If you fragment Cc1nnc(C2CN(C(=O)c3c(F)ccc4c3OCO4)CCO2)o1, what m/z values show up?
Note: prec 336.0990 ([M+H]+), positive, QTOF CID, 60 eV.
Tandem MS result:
strong (>30%): 83.030 139.020 167.015
medium (5-30%): 81.014 109.009
